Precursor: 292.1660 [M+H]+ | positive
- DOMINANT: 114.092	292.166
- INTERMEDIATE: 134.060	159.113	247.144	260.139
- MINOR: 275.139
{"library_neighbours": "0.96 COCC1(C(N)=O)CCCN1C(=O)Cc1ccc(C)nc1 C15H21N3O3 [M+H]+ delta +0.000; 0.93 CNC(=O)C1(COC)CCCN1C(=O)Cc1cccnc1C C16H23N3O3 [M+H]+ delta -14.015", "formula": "C15H21N3O3", "fragments": "275.139 C15H19N2O3+; 260.139 C14H18N3O2+; 247.144 C14H19N2O2+; 159.113 C7H15N2O2+; 134.060 C8H8NO+; 114.092 C6H12NO+", "neutral_losses": "H3N (ammonia) to 275.139, CH4O (methanol) to 260.139, CH3NO (formamide (or NH3 + CO)) to 247.144", "rdbe": "7", "smiles": "COCC1(C(N)=O)CCCN1C(=O)Cc1cccnc1C", "instrument": "Bruker timsTOF Pro 2", "collision_energy": "20 eV", "ccs": "168.4"}
